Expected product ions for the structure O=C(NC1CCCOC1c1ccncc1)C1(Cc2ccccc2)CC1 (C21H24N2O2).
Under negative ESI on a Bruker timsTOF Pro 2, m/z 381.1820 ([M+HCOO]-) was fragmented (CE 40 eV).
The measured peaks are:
Intense (> 30 %): 335.176; 108.045; 226.124; 174.093; 78.034
Moderate (5–30 %): 178.088; 92.050; 157.067; 175.078
Faint (≤ 5 %): 130.067; 131.090; 147.093
